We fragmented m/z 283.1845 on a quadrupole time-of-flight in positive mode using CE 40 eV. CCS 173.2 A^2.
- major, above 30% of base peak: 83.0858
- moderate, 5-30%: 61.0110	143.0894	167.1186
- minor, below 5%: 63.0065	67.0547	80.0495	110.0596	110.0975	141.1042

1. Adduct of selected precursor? [M+H]+
2. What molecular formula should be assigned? C15H26N2OS
3. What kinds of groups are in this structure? lactam; tertiary amine; thioether; pyrrolidine
4. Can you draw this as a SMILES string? O=C1CC2(CCN(CCSC3CCCCC3)C2)CN1
